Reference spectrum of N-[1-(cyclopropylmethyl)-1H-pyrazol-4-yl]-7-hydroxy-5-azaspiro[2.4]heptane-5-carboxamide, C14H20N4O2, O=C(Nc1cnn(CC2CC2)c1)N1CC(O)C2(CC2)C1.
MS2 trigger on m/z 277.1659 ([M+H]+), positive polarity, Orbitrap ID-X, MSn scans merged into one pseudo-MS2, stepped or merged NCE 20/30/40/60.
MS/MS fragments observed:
TALL | 55.0541 [C4H7+], 96.0806 [C6H10N+], 164.0818 [C8H10N3O+], 277.1660 [C14H21N4O2+]
MEDIUM | 67.0541 [C5H7+], 68.0493 [C4H6N+], 79.0540 [C6H7+], 80.0493 [C5H6N+], 81.0571 [C5H7N+], 94.0650 [C6H8N+], 110.0348 [C4H4N3O+], 114.0913 [C6H12NO+], 122.0347 [C5H4N3O+], 205.1084 [C10H13N4O+], 223.1190 [C10H15N4O2+], 259.1553 [C14H19N4O+]
